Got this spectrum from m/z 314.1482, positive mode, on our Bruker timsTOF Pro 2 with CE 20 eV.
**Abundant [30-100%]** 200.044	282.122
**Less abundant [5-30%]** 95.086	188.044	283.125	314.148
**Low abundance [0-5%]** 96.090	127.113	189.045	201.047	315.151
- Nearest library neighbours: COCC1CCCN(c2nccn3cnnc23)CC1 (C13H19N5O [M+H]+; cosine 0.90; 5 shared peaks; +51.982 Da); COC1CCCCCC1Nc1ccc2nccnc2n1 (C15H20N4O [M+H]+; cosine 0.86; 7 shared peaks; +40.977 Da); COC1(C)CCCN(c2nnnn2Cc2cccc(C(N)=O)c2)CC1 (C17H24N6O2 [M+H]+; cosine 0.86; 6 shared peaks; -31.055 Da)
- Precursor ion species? [M+H]+
- What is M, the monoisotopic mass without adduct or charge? 313.1402
- Formula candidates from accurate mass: C11H20N7O2P (-2.2 ppm), C15H18F3N3O (+2.3 ppm), C14H29Cl2NS (+3.7 ppm), C10H21F2N5O2S (+8.1 ppm), C12H22F3N3OS (-8.4 ppm); 34 CHNOPSFCl formulas within 10 ppm
- What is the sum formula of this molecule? C15H18F3N3O
- Give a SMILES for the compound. COC1CCCCCC1Nc1nc(C(F)(F)F)ccc1C#N
